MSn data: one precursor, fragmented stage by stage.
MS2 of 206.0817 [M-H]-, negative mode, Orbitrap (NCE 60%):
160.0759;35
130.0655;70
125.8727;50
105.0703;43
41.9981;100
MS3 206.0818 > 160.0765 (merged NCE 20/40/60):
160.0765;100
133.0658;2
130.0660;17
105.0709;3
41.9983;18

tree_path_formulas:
C11H12NO3- -(CH2O2)-> C10H10NO-
formula	C11H13NO3
smiles	Cc1ccc(C(=O)NCC(=O)O)cc1C
name	3,4-Dimethylhippuric acid
